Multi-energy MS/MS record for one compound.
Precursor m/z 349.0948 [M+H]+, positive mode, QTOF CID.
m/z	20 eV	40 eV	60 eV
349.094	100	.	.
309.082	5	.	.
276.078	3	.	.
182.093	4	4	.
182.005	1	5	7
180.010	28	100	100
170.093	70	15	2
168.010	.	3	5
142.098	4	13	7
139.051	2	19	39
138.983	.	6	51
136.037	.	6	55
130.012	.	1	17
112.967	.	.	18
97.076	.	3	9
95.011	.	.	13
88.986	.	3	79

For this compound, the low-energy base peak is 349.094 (C13H16F3N4O2S+) and the high-energy base peak is 180.010 (C6H5F3NS+).
Key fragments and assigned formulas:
180.010 C6H5F3NS+, 170.093 C7H12N3O2+, 142.098 C6H12N3O+, 139.051 C6H7N2O2+, 130.012 C5H5FNS+
What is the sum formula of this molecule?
C13H15F3N4O2S
Structure, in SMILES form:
Cc1nc(C(F)(F)F)c(CN2CCN3C(=O)C(=O)NCC3C2)s1
